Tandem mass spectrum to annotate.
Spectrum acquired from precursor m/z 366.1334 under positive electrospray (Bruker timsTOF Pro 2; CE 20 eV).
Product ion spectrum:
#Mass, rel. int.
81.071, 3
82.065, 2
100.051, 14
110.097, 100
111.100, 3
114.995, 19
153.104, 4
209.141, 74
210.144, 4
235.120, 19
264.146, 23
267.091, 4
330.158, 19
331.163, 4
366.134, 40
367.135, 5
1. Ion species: [M+H]+
2. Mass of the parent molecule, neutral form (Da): 365.1255
3. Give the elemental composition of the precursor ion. C16H21ClN5O3+
4. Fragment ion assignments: 264.146 C12H18N5O2+; 209.141 C10H17N4O+; 110.097 C7H12N+
5. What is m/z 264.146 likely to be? C12H18N5O2+
6. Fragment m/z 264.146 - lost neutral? C4H3ClO
7. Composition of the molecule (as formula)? C16H20ClN5O3
8. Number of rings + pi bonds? 9
9. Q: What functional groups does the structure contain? urea, pyrrolidine, furan, aryl chloride
10. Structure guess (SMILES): Cn1c(C2C(C3CC3)CCN2C(=O)NCc2ccc(Cl)o2)n[nH]c1=O
